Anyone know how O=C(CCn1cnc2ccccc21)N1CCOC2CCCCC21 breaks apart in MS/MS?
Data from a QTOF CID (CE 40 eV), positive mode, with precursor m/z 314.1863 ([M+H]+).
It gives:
above 30% of base peak: m/z 98.0602, 196.1336
5-30%: m/z 70.0288, 81.0698, 116.0710
below 5%: m/z 79.0544, 168.1024, 173.0709
Collision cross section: 178.6
